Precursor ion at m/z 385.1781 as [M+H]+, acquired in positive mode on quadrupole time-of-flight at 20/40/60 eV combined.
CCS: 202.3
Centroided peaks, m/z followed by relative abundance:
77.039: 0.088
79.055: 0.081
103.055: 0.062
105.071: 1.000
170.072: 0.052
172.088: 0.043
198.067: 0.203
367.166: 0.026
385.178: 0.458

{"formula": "C22H20N6O", "fragments": "198.067 C11H8N3O+; 105.071 C8H9+; 77.039 C6H5+", "smiles": "Cc1ccccc1Cn1ccc(NC(=O)c2ccc(Nc3ncccn3)cc2)n1"}
